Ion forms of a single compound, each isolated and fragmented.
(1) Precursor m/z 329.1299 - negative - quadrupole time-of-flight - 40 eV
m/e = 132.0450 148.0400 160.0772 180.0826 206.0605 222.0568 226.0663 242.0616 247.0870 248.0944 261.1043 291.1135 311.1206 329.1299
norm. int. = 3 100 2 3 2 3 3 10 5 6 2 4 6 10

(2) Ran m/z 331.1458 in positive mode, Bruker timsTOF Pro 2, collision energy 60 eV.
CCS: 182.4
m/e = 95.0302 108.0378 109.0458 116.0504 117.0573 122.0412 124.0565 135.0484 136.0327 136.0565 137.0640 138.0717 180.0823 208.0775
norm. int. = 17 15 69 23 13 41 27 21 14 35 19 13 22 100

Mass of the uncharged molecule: 330.1372 from 329.1299 as [M-H]-, 330.1385 from 331.1458 as [M+H]+.
Deduce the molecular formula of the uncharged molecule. C18H19FN2O3
Give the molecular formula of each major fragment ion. from the [M-H]- precursor, 311.1206 C18H16FN2O2-; 291.1135 C18H15N2O2-; 248.0944 C16H12N2O-; 247.0870 C16H11N2O-; 148.0400 C8H6NO2-
Predicted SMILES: Cc1ccc(O)c(NC(=O)c2ccc(N3CCOCC3)c(F)c2)c1
